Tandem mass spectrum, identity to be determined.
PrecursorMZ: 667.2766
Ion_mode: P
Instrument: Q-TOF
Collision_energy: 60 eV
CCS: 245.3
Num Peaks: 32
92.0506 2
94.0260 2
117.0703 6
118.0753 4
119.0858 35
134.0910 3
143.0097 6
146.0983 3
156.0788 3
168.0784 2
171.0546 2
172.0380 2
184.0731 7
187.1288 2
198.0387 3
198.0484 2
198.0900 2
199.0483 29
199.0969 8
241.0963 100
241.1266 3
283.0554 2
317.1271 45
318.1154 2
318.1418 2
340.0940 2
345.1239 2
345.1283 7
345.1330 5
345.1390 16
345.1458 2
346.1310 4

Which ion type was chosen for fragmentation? [2M+Na]+. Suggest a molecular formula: C18H18N4O2. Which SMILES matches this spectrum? Cc1ccccc1C(C)NC(=O)Cn1nnc2ccccc2c1=O.
